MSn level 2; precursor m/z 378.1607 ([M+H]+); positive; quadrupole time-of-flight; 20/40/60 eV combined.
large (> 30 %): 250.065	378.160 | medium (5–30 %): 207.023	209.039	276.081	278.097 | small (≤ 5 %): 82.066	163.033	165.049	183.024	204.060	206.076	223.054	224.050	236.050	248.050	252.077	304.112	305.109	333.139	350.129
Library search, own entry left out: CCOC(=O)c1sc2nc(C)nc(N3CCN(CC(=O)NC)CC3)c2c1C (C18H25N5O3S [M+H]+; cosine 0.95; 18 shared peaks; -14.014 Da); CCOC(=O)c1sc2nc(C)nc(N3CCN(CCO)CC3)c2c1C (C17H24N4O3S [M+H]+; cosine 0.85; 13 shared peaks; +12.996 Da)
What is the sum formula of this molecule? C17H23N5O3S
What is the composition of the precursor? C17H24N5O3S+
Identify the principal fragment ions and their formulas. 333.139 C16H21N4O2S+, 278.097 C13H16N3O2S+, 276.081 C13H14N3O2S+, 250.065 C11H12N3O2S+, 206.076 C10H12N3S+
Calc. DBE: 9
Q: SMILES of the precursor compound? CCOC(=O)c1sc2nc(C)nc(N3CCN(CC(N)=O)CC3)c2c1C
